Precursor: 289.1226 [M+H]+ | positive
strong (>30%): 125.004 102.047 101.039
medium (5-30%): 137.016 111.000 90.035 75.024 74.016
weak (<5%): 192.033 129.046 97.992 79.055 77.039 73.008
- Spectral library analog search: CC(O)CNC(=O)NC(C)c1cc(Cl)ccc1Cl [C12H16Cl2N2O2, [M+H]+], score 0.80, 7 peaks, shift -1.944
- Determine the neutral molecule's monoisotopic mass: 288.1142
- From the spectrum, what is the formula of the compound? C15H17ClN4
- Assigned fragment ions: 129.046 C8H5N2+, 111.000 C6H4Cl+, 77.039 C6H5+, 75.024 C6H3+, 74.016 C6H2+
- Seeing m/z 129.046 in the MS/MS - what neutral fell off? C7H13ClN2
- Diagnostic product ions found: 77.039 = phenyl
- Hydrogen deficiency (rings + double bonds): 9
- Predicted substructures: secondary amine, benzene ring, aryl chloride
- Give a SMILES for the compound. c1cc(Cl)ccc1-n1ncc(CNC2CC3(CC3)C2)n1
- Instrument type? Bruker timsTOF Pro 2
- Which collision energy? 60 eV
- Collision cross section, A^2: 176.1
